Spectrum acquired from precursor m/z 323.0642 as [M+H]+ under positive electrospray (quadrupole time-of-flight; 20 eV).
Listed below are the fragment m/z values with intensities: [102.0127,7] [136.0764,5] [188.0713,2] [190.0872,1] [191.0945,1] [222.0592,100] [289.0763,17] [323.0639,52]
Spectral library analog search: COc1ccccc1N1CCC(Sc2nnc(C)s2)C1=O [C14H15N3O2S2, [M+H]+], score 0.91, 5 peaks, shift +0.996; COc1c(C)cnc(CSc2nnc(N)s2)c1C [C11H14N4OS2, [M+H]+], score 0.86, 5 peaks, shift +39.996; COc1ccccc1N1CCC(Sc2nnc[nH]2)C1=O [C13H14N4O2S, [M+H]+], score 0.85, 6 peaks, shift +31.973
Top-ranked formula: C13H14N4O2S2
Write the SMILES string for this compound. c1(SC2CCN(c3ccccc3OC)C2=O)nnc(N)s1
